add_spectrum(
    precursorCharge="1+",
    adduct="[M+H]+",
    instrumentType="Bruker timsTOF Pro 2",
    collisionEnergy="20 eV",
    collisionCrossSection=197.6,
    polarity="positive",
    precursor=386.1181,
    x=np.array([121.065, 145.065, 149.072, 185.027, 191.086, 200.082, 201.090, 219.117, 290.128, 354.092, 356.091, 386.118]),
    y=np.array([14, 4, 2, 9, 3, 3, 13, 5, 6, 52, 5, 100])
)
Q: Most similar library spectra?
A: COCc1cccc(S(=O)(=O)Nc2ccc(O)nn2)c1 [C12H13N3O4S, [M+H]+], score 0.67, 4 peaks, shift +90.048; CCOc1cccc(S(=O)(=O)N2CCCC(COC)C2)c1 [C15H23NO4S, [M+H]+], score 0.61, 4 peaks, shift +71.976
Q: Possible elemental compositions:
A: C15H22ClF2NO6 (+1.2 ppm), C19H19N3O4S (+3.1 ppm), C15H19N3O9 (-3.4 ppm), C17H19N7S2 (-9.1 ppm); 136 CHNOPSFCl formulas within 10 ppm
Q: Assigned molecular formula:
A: C19H19N3O4S
Q: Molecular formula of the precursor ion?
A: C19H20N3O4S+
Q: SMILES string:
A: COCc1cccc(S(=O)(=O)Nc2nnc(-c3ccc4c(c3)CCC4)o2)c1
